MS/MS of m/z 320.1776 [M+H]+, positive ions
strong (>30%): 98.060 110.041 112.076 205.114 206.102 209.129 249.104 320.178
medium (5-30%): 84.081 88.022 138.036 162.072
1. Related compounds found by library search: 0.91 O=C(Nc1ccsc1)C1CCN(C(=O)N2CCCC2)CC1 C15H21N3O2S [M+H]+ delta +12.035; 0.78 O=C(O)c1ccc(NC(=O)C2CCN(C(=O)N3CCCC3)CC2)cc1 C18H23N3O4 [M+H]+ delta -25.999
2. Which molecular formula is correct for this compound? C17H22FN3O2
3. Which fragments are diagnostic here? 84.081 = tetrahydropyridinium (piperidine type)
4. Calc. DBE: 8
5. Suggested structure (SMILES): O=C(Nc1ccc(F)cc1)C1CCN(C(=O)N2CCCC2)CC1
6. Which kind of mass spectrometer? Bruker timsTOF Pro 2
7. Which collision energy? 20/40/60 eV combined
8. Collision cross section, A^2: 177.0
